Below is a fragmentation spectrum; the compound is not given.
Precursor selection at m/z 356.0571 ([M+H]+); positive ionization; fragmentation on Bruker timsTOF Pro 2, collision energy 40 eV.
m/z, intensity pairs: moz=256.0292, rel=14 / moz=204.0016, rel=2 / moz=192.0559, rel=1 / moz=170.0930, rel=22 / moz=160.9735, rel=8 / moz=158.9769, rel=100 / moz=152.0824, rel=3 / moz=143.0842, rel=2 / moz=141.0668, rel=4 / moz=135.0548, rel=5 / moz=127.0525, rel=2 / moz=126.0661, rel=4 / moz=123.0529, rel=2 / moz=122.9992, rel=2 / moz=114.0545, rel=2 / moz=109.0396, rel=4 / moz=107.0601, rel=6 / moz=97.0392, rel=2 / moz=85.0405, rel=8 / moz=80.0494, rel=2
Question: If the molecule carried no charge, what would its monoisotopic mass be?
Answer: 355.0490
Question: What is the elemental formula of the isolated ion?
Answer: C15H16Cl2N3O3+
Question: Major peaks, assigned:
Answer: 256.0292 C12H12Cl2NO+, 170.0930 C7H12N3O2+, 158.9769 C7H5Cl2+
Question: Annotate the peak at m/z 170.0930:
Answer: C7H12N3O2+
Question: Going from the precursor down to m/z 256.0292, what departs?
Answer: C3H4N2O2
Question: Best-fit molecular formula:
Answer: C15H15Cl2N3O3
Question: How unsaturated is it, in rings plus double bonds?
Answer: 9
Question: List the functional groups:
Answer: amide, benzene ring, pyrazole, aryl chloride
Question: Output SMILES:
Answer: O=C(Cc1cccc(Cl)c1Cl)NC1COCC1Oc1cn[nH]c1
